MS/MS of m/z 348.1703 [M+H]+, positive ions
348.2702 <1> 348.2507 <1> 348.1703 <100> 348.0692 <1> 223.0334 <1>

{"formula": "C21H21N3O2", "instrument": "Orbitrap ID-X", "collision_energy": "NCE 20%"}
